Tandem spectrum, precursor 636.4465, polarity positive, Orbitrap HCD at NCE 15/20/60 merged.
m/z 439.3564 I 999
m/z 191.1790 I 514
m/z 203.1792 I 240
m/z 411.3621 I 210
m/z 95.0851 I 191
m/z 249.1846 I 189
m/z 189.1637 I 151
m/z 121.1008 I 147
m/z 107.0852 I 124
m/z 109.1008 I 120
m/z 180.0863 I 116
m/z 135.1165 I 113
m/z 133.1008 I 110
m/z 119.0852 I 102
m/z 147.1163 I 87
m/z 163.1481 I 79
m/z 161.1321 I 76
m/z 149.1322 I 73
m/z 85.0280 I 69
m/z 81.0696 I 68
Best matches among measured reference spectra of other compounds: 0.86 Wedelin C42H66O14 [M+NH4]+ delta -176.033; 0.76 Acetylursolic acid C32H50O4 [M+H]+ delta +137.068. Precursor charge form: [M+NH4]+. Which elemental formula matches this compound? C36H58O8. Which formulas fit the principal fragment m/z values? 439.3564 C30H47O2+; 203.1792 C15H23+; 191.1790 C14H23+. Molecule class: Prenol lipids. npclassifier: Terpenoids > Triterpenoids. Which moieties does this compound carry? ester, alcohol, glycoside. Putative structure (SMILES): CC1(C)CCC2(C(=O)OC3OC(CO)C(O)C(O)C3O)CCC3(C)C(=CCC4C5(C)CCC(O)C(C)(C)C5CCC43C)C2C1.
